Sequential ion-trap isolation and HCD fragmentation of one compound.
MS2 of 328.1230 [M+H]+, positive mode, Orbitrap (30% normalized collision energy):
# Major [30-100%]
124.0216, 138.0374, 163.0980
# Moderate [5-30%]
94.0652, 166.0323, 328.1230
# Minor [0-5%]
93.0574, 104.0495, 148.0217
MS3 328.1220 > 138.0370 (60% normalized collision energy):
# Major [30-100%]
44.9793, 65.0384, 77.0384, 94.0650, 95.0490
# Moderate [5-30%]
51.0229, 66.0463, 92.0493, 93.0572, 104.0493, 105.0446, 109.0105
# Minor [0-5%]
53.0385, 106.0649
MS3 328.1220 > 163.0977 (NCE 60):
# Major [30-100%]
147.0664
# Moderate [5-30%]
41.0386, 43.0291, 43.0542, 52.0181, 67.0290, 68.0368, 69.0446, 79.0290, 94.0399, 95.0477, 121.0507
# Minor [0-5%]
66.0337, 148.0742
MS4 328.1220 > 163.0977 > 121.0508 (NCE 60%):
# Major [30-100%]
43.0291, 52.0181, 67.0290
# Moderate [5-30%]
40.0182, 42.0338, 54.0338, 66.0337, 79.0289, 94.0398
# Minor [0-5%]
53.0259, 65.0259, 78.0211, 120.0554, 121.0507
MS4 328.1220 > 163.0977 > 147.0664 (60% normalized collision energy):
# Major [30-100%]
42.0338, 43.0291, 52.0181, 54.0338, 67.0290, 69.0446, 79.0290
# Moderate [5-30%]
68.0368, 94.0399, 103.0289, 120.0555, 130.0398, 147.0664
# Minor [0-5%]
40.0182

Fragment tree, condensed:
C16H18N5OS+ -(C9H10N4O)-> C7H8NS+
C16H18N5OS+ -(C8H7NOS)-> C8H11N4+ -(C3H6)-> C5H5N4+
C16H18N5OS+ -(C8H7NOS)-> C8H11N4+ -(CH4)-> C7H7N4+
Question: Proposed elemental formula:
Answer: C16H17N5OS
Question: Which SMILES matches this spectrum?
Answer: c1ccc(NC(=O)CSc2ccc3nnc(C(C)C)n3n2)cc1
